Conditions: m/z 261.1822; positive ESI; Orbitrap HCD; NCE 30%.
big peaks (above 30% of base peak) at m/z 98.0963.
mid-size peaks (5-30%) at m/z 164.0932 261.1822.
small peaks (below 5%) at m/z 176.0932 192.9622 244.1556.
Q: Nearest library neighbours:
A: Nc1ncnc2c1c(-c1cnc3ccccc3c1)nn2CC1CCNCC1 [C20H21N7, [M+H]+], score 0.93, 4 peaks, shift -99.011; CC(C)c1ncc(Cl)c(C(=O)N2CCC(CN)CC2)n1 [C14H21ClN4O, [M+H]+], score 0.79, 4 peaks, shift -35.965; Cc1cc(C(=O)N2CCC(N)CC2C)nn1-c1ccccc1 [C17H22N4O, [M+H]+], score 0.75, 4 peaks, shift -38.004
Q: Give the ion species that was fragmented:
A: [M+H]+
Q: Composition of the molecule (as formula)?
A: C13H20N6
Q: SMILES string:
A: CN(CC1CCNCC1)c1ncnc2c1cnn2C
